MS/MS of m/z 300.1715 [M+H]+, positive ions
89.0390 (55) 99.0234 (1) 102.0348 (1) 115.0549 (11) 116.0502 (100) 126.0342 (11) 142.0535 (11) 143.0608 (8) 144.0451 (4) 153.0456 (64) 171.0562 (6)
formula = C17H21N3O2
fragments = 153.0456 C10H5N2+, 116.0502 C8H6N+, 89.0390 C7H5+
smiles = O=C(c1ccccc1-c1cn[nH]c1)N1CCCOC(CC)C1
name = 2-ethyl-4-[2-(1H-pyrazol-4-yl)benzoyl]-1,4-oxazepane
instrument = Bruker timsTOF Pro 2
collision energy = 60 eV
ccs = 168.4
